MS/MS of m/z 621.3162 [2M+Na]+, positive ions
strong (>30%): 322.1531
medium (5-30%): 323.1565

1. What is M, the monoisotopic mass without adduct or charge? 299.1634
2. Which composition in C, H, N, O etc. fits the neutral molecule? C17H21N3O2
3. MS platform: Bruker timsTOF Pro 2
4. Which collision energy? 60 eV
5. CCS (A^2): 253.2
